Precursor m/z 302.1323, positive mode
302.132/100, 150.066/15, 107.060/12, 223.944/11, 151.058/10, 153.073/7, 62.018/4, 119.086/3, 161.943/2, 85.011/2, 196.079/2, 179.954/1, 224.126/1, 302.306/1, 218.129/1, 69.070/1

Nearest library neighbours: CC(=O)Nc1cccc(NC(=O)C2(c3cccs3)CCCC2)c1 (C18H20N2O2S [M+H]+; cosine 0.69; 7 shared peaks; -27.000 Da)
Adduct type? [M+H]+
Formula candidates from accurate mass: C16H19N3OS (+0.5 ppm), C14H21FNO3P (+2.4 ppm), C13H17F6N (-5.0 ppm); 14 CHNOPSFCl formulas within 5 ppm
Neutral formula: C16H19N3OS
Peak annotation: 153.073 C9H13S+; 151.058 C9H11S+; 150.066 C7H8N3O+; 107.060 C6H7N2+
Hydrogen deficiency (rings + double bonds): 9
Tentative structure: O=C(NCCc1cncnc1)C1(c2cccs2)CCCC1
Instrument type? Orbitrap ID-X
Collision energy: NCE 20%
